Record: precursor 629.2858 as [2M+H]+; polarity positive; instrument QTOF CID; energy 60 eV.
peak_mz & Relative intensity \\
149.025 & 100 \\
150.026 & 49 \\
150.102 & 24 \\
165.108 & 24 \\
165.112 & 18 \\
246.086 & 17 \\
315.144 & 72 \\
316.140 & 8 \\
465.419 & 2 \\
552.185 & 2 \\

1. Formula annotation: C16H18N4O3
2. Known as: 1-(1,3-dioxaindane-4-carbonyl)-2-(5-methyl-1H-1,2,4-triazol-3-yl)piperidine
3. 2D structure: Cc1nc(C2CCCCN2C(=O)c2cccc3c2OCO3)n[nH]1
